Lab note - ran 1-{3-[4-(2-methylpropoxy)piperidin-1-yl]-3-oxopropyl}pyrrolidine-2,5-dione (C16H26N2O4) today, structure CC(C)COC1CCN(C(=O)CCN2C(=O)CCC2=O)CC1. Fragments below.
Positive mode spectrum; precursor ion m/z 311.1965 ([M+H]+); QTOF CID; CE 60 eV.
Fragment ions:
72.0441,0.109 <C3H6NO+>
77.0388,0.220
82.0658,0.118 <C5H8N+>
84.0448,0.595 <C4H6NO+>
84.0813,1.000 <C5H10N+>
91.0549,0.296
94.0657,0.109 <C6H8N+>
95.0616,0.350 <C5H7N2+>
97.0765,0.250 <C5H9N2+>
98.0609,0.189 <C5H8NO+>
100.0403,0.357 <C4H6NO2+>
105.0326,0.111 <C7H5O+>
109.0765,0.297 <C6H9N2+>
112.0399,0.354 <C5H6NO2+>
121.0659,0.318 <C8H9O+>
121.0751,0.121 <C7H9N2+>
123.0928,0.351 <C7H11N2+>
126.0563,0.447 <C6H8NO2+>
137.1088,0.169 <C8H13N2+>
154.0506,0.211 <C7H8NO3+>
Ion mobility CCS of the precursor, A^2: 179.3
